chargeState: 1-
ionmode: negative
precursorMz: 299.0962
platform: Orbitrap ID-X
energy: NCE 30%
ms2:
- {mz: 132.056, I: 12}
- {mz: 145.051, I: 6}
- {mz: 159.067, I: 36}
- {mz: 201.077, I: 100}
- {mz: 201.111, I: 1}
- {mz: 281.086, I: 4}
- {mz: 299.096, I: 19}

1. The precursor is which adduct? [M-H]-
2. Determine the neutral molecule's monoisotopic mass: 300.1045
3. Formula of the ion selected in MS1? C15H15N4OS-
4. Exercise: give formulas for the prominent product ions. 281.086 C15H13N4S-, 201.077 C10H9N4O-, 159.067 C8H7N4-, 145.051 C7H5N4-, 132.056 C7H6N3-
5. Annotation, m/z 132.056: C7H6N3-
6. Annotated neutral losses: H2O (water) to 281.086
7. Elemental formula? C15H16N4OS
8. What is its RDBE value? 10
9. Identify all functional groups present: alcohol, pyridine, thiophene, pyrimidine
10. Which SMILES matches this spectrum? CC(O)(CNc1ncnc2cnccc12)Cc1ccsc1
